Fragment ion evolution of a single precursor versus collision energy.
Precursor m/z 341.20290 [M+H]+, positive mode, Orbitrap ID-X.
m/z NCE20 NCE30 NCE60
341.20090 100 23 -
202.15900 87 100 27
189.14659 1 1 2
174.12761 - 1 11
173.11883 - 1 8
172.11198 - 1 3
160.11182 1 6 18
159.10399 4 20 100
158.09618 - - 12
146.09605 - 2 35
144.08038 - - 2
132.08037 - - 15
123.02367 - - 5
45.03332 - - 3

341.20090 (C21H26FN2O+) is most intense at low collision energy but is overtaken by 159.10399 (C11H13N+) at high collision energy.
Give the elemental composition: C21H25FN2O. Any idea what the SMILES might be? CCCN1CCCc2cc(CCNC(=O)c3ccccc3F)ccc21.
